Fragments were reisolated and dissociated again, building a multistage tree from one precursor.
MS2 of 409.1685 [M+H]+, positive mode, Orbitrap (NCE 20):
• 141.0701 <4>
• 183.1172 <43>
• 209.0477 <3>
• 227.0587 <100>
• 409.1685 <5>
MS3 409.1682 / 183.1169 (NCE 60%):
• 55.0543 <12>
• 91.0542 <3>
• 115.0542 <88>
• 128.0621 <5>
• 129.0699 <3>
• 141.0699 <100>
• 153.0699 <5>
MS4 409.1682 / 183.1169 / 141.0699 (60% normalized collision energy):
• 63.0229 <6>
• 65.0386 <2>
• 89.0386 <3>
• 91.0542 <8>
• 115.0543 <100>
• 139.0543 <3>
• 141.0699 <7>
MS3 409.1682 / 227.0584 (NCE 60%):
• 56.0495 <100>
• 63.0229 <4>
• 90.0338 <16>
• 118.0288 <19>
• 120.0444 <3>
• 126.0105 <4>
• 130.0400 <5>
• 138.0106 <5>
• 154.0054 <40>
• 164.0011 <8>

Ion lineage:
C24H26ClN2O2+, minus C10H11ClN2O2 gives C14H15+, minus C3H6 gives C11H9+
C24H26ClN2O2+, minus C14H14 gives C10H12ClN2O2+
formula	C24H25ClN2O2
class	Benzenoids > Naphthalenes
smiles	CC(C)(Cc1ccc2ccccc2c1)NCC(O)COc1cccc(Cl)c1C#N
